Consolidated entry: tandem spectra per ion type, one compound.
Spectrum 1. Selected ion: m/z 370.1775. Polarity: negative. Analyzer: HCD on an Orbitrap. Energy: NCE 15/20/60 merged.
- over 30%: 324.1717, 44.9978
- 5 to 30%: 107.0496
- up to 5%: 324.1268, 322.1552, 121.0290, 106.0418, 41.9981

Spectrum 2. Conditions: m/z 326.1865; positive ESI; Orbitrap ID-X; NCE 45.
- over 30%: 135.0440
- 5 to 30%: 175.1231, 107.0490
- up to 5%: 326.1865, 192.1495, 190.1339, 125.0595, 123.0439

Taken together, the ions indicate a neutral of 325.1793 from 370.1775 as [M+HCOO]-; 325.1792 from 326.1865 as [M+H]+.
Proposed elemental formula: C19H23N3O2
For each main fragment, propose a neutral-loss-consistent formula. from the [M+HCOO]- precursor, 324.1717 C19H22N3O2-; 107.0496 C7H7O-
Give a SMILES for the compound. Cc1ccc(O)cc1C(=O)N1CCCC2c3ncn(C)c3CCC21
